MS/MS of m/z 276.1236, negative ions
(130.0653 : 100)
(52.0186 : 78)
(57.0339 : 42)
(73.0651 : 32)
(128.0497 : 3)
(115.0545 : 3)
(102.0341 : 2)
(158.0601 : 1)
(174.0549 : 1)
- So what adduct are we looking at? [M-H]-
- If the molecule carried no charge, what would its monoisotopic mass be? 277.1314
- Formula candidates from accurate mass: C10H20ClN5O2 (+1.2 ppm), C15H19NO4 (-1.9 ppm), C16H20FNS (+3.0 ppm); 9 CHNOPSFCl formulas within 5 ppm
- Formula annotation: C15H19NO4
- What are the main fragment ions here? 130.0653 C9H8N-, 128.0497 C9H6N-, 73.0651 C4H9O-, 57.0339 C3H5O-, 52.0186 C3H2N-
- How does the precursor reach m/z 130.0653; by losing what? C6H10O4
- Molecular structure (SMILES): CC(C)(C)OC(=O)NC1(C(=O)O)CCc2ccccc21
- Which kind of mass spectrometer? Orbitrap ID-X
- CE: NCE 60
